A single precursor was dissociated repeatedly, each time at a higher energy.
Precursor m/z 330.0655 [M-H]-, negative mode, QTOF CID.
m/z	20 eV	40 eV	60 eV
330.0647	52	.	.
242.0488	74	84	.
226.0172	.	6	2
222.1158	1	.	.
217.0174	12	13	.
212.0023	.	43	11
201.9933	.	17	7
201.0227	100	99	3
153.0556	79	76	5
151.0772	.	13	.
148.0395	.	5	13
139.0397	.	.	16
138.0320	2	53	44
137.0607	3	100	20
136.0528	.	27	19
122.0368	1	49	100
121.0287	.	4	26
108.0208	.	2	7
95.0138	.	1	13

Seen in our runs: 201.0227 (C8H9O4S-) tops the low-energy scan, 122.0368 (C7H6O2-) tops the high-energy scan.
formula	C13H17NO7S
smiles	COc1cc(OC)cc(S(=O)(=O)N2CCOCC2C(=O)O)c1
name	4-(3,5-dimethoxybenzenesulfonyl)morpholine-3-carboxylic acid
